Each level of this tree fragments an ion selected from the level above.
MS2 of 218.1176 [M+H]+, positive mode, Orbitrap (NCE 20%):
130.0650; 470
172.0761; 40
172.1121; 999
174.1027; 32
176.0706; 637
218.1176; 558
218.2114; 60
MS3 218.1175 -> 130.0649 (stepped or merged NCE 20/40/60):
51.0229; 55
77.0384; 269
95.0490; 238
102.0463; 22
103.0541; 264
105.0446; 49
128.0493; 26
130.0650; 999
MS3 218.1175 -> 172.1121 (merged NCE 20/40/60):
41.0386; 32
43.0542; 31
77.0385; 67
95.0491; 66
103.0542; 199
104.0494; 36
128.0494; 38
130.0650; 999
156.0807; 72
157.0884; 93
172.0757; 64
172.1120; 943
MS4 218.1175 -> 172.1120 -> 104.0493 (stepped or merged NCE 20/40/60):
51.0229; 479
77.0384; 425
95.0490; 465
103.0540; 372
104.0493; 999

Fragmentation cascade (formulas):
C13H16NO2+ -(C4H8O2)-> C9H8N+
C13H16NO2+ -(CH2O2)-> C12H14N+
Suggest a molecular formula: C13H15NO2
To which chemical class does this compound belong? Indoles and derivatives
What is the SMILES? CC(C)n1cc(CC(=O)O)c2ccccc21
